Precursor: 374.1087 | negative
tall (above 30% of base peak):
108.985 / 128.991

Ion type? [M-H]-. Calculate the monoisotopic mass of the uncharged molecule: 375.1150. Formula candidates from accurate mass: C15H12F3N9 (-2.1 ppm), C19H19ClFN3O2 (+2.6 ppm), C17H18ClF4N3 (+9.2 ppm); 105 CHNOPSFCl formulas within 10 ppm. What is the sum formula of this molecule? C19H19ClFN3O2. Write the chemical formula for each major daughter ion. 128.991 C6H3ClF-; 108.985 C6H2Cl-. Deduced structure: NC(=O)c1ccc(N2CCCCC2)c(NC(=O)c2ccc(Cl)cc2F)c1. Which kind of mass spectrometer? Bruker timsTOF Pro 2. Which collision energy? 60 eV. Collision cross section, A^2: 190.8.
